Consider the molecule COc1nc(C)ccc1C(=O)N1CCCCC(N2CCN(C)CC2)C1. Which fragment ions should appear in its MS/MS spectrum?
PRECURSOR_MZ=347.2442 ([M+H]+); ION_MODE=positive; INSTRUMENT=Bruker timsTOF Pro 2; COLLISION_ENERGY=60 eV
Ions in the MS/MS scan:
MZ	I	Annotation
65.039	4	C5H5+
92.050	39	C6H6N+
94.066	8	C6H8N+
120.045	21	C7H6NO+
122.061	3	C7H8NO+
150.056	100	C8H8NO2+
Ion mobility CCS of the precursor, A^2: 183.6
